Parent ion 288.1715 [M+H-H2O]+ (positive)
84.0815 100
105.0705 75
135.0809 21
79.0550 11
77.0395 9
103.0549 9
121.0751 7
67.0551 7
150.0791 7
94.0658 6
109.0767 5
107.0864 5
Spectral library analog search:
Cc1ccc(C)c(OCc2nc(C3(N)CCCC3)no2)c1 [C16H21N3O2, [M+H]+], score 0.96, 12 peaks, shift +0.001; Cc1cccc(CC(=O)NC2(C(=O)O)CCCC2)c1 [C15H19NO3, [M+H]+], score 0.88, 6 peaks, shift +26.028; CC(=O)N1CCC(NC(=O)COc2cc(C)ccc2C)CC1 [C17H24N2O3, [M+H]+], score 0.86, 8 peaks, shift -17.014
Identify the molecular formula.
C16H23N3O3
What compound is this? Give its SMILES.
O=C(CN1CCCCC1=O)N1CCOCC1c1cccn1C
Instrument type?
Bruker timsTOF Pro 2
Energy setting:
40 eV
Collision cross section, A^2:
172.5
